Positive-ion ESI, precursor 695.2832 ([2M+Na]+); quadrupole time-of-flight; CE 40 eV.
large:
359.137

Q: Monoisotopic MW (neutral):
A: 336.1474
Q: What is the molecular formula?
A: C20H20N2O3
Q: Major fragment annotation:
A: 359.137 C20H20N2NaO3+
